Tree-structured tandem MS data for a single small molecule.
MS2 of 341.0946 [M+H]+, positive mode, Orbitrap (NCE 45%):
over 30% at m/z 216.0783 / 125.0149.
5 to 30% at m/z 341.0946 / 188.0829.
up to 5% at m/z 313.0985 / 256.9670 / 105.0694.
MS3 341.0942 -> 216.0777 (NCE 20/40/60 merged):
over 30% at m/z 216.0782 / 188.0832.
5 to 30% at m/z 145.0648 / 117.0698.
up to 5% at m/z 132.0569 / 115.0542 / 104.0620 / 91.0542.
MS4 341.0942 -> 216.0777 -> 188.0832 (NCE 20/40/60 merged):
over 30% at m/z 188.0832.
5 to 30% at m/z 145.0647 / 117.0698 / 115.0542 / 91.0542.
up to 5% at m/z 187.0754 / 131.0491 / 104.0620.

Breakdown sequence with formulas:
C20H18ClO3+ -(C7H6Cl)-> C13H12O3+ -(CO)-> C12H12O2+
{"formula": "C20H17ClO3", "smiles": "O=c1oc2cc(OCc3ccccc3Cl)ccc2c2c1CCCC2", "name": "3-[(2-chlorobenzyl)oxy]-7,8,9,10-tetrahydro-6H-benzo[c]chromen-6-one"}
